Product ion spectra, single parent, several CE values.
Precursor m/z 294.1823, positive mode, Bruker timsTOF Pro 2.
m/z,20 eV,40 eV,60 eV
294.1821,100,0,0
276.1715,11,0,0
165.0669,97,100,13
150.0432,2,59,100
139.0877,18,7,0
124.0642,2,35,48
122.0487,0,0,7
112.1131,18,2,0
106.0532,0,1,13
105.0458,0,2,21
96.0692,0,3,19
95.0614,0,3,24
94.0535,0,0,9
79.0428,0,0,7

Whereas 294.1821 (C15H24N3O3+) is the most intense fragment under gentle conditions, 150.0432 (C7H6N2O2+) prevails under harsh ones.
{"adduct": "[M+H]+", "fragments": "276.1715 C15H22N3O2+; 165.0669 C8H9N2O2+; 150.0432 C7H6N2O2+; 139.0877 C7H11N2O+; 124.0642 C6H8N2O+; 112.1131 C7H14N+; 106.0532 C6H6N2+; 105.0458 C6H5N2+", "formula": "C15H23N3O3", "smiles": "COc1ncc(C)cc1NC(=O)NCC1(O)CCCCC1"}
